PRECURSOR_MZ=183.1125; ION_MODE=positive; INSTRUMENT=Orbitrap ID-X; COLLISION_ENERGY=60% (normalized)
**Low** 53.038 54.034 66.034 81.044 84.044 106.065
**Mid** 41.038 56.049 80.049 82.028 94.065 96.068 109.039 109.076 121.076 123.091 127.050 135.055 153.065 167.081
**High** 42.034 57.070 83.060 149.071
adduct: [M+H]+
formula: C9H14N2O2
smiles: Cn1cc(C(=O)O)c(C(C)(C)C)n1
